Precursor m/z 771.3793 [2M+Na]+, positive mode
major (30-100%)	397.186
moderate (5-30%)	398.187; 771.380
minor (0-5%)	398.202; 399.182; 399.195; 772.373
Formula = C19H26N4O4
Instrument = Bruker timsTOF Pro 2
Collision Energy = 20 eV
Ccs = 277.7
